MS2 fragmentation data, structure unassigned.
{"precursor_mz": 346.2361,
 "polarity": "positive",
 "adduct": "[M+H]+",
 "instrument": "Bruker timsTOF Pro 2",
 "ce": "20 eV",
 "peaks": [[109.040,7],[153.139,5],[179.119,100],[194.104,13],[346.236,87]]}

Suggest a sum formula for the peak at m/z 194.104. C8H12N5O+. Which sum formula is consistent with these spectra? C17H27N7O. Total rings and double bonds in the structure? 8. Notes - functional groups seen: amide, aniline nitrogen, piperidine, pyrazole. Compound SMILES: n1(C(CC)CC)ncc(C(=O)N2CCCC(c3n[nH]c(N)n3)C2)c1C.
